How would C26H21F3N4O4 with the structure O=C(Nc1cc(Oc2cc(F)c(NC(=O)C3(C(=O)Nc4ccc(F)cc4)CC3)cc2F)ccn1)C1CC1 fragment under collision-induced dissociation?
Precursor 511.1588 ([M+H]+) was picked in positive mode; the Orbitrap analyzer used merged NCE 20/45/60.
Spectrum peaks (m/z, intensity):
abundant, above 30% of base peak | 511.1587 [C26H22F3N4O4+]; 332.0844 [C16H12F2N3O3+]; 306.1052 [C15H14F2N3O2+]; 264.0584 [C12H8F2N3O2+]; 238.0791 [C11H10F2N3O+]; 206.0615 [C11H9FNO2+]; 188.0509 [C11H7FNO+]
less abundant, 5-30% | 443.1322 [C22H18F3N4O3+]; 314.0744; 288.0950; 239.0630 [C11H9F2N2O2+]; 160.0558 [C10H7FN+]; 148.0194 [C8H3FNO+]; 138.0350 [C7H5FNO+]; 133.0449; 69.0334 [C4H5O+]
low abundance, below 5% | 382.1037; 358.0794; 312.0781 [C16H11FN3O3+]; 164.0144
